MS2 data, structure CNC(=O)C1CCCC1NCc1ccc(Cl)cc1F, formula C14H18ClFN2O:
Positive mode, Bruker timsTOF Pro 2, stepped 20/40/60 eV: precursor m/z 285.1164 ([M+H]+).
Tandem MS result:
STRONG: 143.0063 [C7H5ClF+]
MEDIUM: 285.1172 [C14H19ClFN2O+] / 254.0749 [C13H14ClFNO+] / 107.0292 [C7H4F+] / 267.1065 [C14H17ClFN2+] / 108.0368 [C7H5F+] / 98.0966 [C6H12N+]
WEAK: 116.9903 / 83.0288
Collision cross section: 164.8
